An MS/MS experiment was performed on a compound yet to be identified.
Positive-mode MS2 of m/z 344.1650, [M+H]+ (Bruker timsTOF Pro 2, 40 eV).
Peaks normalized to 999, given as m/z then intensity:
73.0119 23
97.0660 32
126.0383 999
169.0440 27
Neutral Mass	343.1566
Fragments	126.0383 C6H8NS+; 97.0660 C6H9O+
Formula	C15H25N3O4S
Groups	alcohol, urea, thiazole
Smiles	Cc1cnc(C(C)NC(=O)NCC2(OCCO)CCOCC2)s1
